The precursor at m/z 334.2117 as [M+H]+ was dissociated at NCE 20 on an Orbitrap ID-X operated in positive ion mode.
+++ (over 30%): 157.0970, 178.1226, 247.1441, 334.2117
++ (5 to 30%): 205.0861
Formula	C18H27N3O3
Smiles	O=C(NCCN1CCOCC1)N1CCCOC(c2ccccc2)C1
